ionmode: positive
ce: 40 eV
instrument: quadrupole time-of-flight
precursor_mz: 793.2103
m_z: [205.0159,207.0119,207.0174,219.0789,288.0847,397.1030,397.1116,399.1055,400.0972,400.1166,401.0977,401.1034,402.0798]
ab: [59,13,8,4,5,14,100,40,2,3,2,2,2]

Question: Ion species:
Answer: [2M+H]+
Question: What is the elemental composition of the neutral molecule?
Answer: C17H21ClN4O3S
Question: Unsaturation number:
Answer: 9
Question: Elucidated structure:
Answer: CCS(=O)(=O)NC1CCN(C(=O)c2cnn(-c3ccc(Cl)cc3)c2)CC1
